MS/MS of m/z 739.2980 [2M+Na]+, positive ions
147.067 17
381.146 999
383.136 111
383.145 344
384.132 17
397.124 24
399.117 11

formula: C19H23ClN4O
smiles: Cc1cc(CN(C)CCN2CCCC2=O)nc(-c2ccc(Cl)cc2)n1
instrument: Bruker timsTOF Pro 2
collision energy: 40 eV
